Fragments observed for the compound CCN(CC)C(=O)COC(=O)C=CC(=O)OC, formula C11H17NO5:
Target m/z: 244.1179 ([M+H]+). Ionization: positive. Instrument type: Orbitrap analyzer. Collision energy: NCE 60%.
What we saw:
peak_mz|intensity|annotation
85.0282|100|C4H5O2+
53.0021|45|C3HO+
113.0231|37|C5H5O3+
74.0962|36|C4H12N+
72.0805|26|C4H10N+
132.1018|14|C6H14NO2+
86.0962|8|C5H12N+
44.0494|7|C2H6N+
